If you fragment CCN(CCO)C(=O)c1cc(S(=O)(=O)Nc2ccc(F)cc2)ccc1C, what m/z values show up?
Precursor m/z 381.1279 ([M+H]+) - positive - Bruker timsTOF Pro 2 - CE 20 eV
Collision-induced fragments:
#m/z	Relative	annotation
72.0810	0.17	C4H10N+
111.0480	0.04
222.1126	0.03
228.0818	0.03
292.0443	1.00	C14H11FNO3S+
294.0431	0.07
336.0707	0.19	C16H15FNO4S+
363.1185	0.06	C18H20FN2O3S+
381.1284	0.95	C18H22FN2O4S+
Ion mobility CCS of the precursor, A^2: 185.5
